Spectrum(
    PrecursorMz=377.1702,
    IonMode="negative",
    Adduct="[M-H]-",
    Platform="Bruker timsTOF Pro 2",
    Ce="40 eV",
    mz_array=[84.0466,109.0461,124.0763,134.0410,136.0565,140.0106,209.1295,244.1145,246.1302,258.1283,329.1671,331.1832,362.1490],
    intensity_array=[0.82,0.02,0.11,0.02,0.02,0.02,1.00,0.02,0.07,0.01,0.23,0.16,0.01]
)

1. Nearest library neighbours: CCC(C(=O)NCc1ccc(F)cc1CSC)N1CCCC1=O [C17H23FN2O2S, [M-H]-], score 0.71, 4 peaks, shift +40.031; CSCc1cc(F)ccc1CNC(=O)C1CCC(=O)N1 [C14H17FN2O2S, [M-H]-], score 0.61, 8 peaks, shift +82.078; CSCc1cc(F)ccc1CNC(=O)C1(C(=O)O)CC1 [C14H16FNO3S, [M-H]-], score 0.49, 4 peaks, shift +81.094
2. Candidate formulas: C20H27FN2O2S (-0.7 ppm), C11H27FN4O9 (+3.4 ppm), C14H26N4O8 (+6.4 ppm), C20H22N6O2 (-7.8 ppm), C14H27ClF4N4O (-9.2 ppm); 80 CHNOPSFCl formulas within 10 ppm
3. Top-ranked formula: C20H27FN2O2S
4. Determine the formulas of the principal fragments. 331.1832 C19H24FN2O2-; 329.1671 C19H22FN2O2-; 209.1295 C11H17N2O2-; 124.0763 C7H10NO-; 84.0466 C4H6NO-
5. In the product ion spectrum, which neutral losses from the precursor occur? CH4S (methanethiol) to 329.1671
6. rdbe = 8
7. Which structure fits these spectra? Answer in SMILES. CSCc1cc(F)ccc1CNC(=O)C1CCCCC1N1CCCC1=O
